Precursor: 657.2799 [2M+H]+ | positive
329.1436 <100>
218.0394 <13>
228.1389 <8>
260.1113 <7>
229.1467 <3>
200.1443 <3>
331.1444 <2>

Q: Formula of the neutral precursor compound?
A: C17H20N4OS
Q: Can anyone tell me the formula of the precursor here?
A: C34H41N8O2S2+
Q: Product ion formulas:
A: 329.1436 C17H21N4OS+, 260.1113 C15H18NOS+, 228.1389 C15H18NO+, 218.0394 C10H8N3OS+, 200.1443 C14H18N+
Q: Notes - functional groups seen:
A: amide; thioether; benzene ring; pyrrolidine
Q: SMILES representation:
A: O=C(c1ccc(CSc2nnc[nH]2)cc1)N1CCCC1C1CC1
Q: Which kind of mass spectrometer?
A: Bruker timsTOF Pro 2
Q: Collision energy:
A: 40 eV
Q: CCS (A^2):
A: 254.9
